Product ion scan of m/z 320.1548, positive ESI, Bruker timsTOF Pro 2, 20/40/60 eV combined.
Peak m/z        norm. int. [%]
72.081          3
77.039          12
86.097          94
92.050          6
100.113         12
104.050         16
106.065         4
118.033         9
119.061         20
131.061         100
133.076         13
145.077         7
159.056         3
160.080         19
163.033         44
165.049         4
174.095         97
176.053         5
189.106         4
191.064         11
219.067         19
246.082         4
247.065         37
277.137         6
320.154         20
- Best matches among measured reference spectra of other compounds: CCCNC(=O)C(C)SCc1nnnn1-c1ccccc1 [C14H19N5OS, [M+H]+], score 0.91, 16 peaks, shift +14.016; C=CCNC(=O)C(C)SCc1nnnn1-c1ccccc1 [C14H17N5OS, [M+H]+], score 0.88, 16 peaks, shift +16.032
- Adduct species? [M+H]+
- Formulas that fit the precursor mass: C10H24F2N3O4P (+0.9 ppm), C15H21N5OS (+2.6 ppm), C9H24Cl2FN7 (+6.6 ppm), C7H20ClF2N9O (+8.7 ppm), C12H17N9O2 (-9.4 ppm); 31 CHNOPSFCl formulas within 10 ppm
- Empirical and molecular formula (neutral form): C15H21N5OS
- Fragment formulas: 247.065 C11H11N4OS+, 174.095 C8H16NOS+, 86.097 C5H12N+
- Indicative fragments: 77.039 = phenyl
- Deduced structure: CC(C)CNC(=O)C(C)SCc1nnnn1-c1ccccc1
